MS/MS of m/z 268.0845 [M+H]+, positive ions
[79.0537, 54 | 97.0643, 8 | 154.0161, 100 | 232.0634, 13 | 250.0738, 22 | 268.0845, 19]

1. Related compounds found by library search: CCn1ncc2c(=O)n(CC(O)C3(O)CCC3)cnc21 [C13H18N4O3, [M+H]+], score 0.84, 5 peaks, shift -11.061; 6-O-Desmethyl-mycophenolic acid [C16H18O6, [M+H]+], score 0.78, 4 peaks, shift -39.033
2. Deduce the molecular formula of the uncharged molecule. C12H14ClN3O2
3. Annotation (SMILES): OCC1CC(n2ccc3c(Cl)ncnc32)CC1O
4. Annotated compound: (1S,2S,4R)-4-(4-Chloro-7H-pyrrolo[2,3-d]pyrimidin-7-yl)-2-(hydroxymethyl)cyclopentan-1-ol
5. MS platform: Orbitrap ID-X
6. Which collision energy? 30% (normalized)
